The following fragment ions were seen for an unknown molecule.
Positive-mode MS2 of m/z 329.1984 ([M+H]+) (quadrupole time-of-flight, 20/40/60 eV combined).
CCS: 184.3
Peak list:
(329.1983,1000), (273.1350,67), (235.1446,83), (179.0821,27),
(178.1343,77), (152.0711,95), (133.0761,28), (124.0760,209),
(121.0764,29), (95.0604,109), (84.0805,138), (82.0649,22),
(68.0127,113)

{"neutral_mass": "328.1899", "formula": "C18H24N4O2", "rdbe": "9", "smiles": "CCC(C)c1cc(C(=O)N2CCC(Nc3cccnc3)CC2)on1", "name": "N-{1-[3-(butan-2-yl)-1,2-oxazole-5-carbonyl]piperidin-4-yl}pyridin-3-amine"}
